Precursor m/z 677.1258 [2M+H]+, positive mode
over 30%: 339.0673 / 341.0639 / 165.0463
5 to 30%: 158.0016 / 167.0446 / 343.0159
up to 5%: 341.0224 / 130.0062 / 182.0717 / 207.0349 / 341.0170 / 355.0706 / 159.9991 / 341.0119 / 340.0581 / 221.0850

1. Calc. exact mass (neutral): 338.0604
2. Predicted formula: C14H15ClN4O2S
3. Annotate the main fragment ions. 165.0463 C10H10Cl+; 158.0016 C4H4N3O2S+; 130.0062 C3H4N3OS+
4. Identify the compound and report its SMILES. O=C(CSc1n[nH]c(=O)[nH]1)NC1CC(c2cccc(Cl)c2)C1
5. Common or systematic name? N-[3-(3-chlorophenyl)cyclobutyl]-2-[(5-oxo-4,5-dihydro-1H-1,2,4-triazol-3-yl)sulfanyl]acetamide
6. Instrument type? Bruker timsTOF Pro 2
7. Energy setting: 20/40/60 eV combined
8. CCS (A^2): 240.9
